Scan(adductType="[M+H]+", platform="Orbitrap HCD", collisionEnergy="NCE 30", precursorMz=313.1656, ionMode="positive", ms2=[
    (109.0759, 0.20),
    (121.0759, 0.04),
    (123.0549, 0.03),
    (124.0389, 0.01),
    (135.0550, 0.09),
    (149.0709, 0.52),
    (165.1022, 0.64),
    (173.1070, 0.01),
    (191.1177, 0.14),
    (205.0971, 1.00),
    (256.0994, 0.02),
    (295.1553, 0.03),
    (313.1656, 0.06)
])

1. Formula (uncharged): C17H20N4O2
2. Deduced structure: COc1cnc2c(c1)CCCN2C(=O)C1CC1c1ccnn1C
